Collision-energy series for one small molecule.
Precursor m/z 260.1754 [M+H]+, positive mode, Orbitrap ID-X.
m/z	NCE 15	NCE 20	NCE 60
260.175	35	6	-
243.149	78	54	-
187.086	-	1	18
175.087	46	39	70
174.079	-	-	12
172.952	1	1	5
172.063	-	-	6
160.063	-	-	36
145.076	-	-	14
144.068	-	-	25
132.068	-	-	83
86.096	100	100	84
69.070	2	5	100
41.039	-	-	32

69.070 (C5H9+) becomes the base peak at high energy, while 86.096 (C5H12N+) holds that role at low energy.
fragments: 243.149 C15H19N2O+; 187.086 C11H11N2O+; 175.087 C10H11N2O+; 174.079 C10H10N2O+; 160.063 C9H8N2O+; 145.076 C9H9N2+; 144.068 C9H8N2+; 132.068 C8H8N2+
formula: C15H21N3O
smiles: COc1cc(NC(C)CCCN)c2ncccc2c1
name: Primaquine
